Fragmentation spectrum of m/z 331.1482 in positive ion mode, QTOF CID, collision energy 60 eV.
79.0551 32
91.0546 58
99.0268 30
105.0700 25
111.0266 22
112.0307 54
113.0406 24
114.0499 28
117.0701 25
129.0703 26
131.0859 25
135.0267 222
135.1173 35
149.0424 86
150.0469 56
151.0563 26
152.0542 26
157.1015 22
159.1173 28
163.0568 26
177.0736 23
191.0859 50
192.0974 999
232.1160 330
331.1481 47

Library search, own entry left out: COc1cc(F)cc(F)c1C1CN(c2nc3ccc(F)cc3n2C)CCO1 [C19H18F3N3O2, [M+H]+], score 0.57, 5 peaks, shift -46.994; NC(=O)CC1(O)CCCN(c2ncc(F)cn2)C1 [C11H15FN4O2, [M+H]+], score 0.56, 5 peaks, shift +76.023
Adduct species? [M+H]+
Neutral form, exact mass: 330.1402
Formula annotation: C18H22N2O2S
Groups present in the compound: imide; thiazole
Give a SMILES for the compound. O=C1CCC(=O)N1Cc1nc(C23CC4CC(CC(C4)C2)C3)cs1
